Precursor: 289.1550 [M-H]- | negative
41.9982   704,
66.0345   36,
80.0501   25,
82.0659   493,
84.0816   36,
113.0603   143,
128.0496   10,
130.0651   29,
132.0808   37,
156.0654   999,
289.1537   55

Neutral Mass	290.1630
Formula	C16H22N2O3
Groups	carboxylic acid; urea; benzene ring
Smiles	CCC(C)C(NC(=O)N1CCCc2ccccc21)C(=O)O
Instrument	Orbitrap ID-X, MSn scans merged into one pseudo-MS2
Collision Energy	stepped or merged NCE 15/20/40/60
